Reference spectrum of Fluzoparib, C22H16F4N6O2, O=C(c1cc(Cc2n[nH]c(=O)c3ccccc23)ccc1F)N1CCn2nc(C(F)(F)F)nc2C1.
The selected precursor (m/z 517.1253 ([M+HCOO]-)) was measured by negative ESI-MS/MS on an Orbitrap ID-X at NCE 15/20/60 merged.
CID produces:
67.0296:59 102.0343:5 136.0120:27 145.0399:6 161.0071:4 162.0276:10 191.0176:12 217.0330:6 233.0709:13 237.0270:8 250.0348:17 252.0379:5 253.0771:11 265.0333:7 288.0767:4 395.0750:28 410.0858:4 423.0812:21 451.1121:96[C22H14F3N6O2-] 471.1185:100[C22H15F4N6O2-]
